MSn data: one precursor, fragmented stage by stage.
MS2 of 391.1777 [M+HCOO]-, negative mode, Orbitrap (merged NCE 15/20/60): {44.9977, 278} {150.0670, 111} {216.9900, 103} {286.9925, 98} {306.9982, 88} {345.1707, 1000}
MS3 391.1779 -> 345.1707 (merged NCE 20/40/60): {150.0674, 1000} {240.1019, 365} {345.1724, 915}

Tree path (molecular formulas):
C22H23N4O3- -(CH2O2)-> C21H21N4O-
Molecular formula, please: C21H22N4O. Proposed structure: Cc1ccc(CC(NC(=O)c2n[nH]c3c2CCC3)c2ccccn2)cc1.
